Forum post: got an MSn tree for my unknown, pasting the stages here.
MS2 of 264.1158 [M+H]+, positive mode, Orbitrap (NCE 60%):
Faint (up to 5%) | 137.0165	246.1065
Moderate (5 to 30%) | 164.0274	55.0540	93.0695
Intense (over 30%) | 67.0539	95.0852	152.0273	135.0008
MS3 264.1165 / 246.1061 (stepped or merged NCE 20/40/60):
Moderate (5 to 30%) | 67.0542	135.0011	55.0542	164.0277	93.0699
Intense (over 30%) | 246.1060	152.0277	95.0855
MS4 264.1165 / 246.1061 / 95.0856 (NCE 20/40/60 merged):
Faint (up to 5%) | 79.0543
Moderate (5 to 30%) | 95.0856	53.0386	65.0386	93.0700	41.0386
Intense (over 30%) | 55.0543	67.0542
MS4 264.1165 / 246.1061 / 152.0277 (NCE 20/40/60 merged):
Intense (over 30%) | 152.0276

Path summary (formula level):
C13H18N3OS+, minus H2O gives C13H16N3S+, minus C6H5N3S gives C7H11+
C13H18N3OS+, minus H2O gives C13H16N3S+, minus C7H10 gives C6H6N3S+
1. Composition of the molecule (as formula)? C13H17N3OS
2. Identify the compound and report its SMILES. OC1(CNc2ncnc3sccc23)CCCCC1
